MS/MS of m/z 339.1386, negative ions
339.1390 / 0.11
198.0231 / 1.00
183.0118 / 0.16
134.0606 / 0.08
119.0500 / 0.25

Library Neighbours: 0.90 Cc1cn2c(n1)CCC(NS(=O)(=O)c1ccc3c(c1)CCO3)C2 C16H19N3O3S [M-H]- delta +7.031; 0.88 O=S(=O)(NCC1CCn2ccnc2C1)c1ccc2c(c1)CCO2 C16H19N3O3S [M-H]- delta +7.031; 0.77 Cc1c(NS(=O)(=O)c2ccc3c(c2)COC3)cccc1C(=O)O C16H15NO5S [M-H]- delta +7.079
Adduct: [M-H]-
Formula: C16H24N2O4S
Fragments: 198.0231 C8H8NO3S-, 183.0118 C8H7O3S-, 119.0500 C8H7O-
Smiles: O=S(=O)(NCC(O)CN1CCCCC1)c1cccc2c1OCC2
Instrument: Bruker timsTOF Pro 2
Collision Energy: 40 eV
Ccs: 184.9
